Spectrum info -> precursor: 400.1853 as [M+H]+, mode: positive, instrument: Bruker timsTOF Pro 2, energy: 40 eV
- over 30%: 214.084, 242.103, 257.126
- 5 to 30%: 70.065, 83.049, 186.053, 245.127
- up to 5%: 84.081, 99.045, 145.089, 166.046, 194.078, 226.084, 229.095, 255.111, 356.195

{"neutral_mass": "399.1770", "candidate_formulas": "C19H24F3N3O3 (+2.6 ppm), C12H27F2N9S2 (-4.7 ppm), C19H30FN3OS2 (-8.5 ppm), C18H30N3O3PS (+8.7 ppm), C12H30N7O4PS (-9.4 ppm); 93 CHNOPSFCl formulas within 10 ppm", "formula": "C19H24F3N3O3", "fragments": "257.126 C13H16F3N2+, 245.127 C12H16F3N2+, 214.084 C11H11F3N+, 186.053 C9H7F3N+, 83.049 C5H7O+, 70.065 C4H8N+", "smiles": "CN1CCN(c2ccc(C(F)(F)F)cc2CNC(=O)C2(C(=O)O)CCC2)CC1"}
